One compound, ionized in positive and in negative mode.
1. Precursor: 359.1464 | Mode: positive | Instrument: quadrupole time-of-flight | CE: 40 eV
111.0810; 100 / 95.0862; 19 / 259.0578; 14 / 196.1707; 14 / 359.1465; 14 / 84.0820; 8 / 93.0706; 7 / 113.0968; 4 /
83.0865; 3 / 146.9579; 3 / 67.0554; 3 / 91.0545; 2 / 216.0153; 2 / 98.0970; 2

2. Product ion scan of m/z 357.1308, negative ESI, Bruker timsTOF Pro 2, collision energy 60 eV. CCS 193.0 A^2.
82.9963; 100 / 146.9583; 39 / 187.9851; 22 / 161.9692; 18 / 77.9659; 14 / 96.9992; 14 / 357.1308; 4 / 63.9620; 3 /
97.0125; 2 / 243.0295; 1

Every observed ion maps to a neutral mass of 358.1391 from 359.1464 as [M+H]+, 358.1381 from 357.1308 as [M-H]-.
Q: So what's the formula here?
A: C16H26N2O3S2
Q: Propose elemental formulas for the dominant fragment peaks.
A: from the [M+H]+ precursor, 259.0578 C10H15N2O2S2+; 196.1707 C12H22NO+; 111.0810 C7H11O+; 95.0862 C7H11+; 84.0820 C5H10N+
Q: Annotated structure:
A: CC1CC(CN2CCC(NS(=O)(=O)c3cccs3)CC2)CCO1
